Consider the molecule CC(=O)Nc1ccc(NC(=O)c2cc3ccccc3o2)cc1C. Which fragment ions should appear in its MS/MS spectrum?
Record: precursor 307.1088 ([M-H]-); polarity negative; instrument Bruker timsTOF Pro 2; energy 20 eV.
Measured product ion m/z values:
# tall, > 30 %
189.0671; 307.1078
# medium, 5–30 %
117.0343; 147.0566
Ion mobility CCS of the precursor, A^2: 182.0
